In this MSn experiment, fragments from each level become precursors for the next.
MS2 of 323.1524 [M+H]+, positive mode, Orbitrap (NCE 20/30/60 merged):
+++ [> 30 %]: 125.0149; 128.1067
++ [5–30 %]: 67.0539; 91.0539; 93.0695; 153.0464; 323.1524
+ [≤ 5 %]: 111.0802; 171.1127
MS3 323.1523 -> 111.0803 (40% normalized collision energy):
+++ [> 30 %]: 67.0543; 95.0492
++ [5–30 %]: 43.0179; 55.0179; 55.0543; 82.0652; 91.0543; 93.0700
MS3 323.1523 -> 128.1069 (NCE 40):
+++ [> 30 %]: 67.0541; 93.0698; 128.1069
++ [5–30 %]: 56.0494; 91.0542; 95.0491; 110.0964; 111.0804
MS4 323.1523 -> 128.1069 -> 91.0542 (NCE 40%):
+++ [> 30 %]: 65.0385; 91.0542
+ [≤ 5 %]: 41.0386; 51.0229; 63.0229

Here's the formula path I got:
C17H24ClN2O2+ -(C10H13ClN2O)-> C7H11O+
C17H24ClN2O2+ -(C10H10ClNO)-> C7H14NO+ -(H7NO)-> C7H7+
So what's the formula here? C17H23ClN2O2. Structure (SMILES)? CCC(NC(=O)N1C2CCC1C(CO)C2)c1ccc(Cl)cc1.
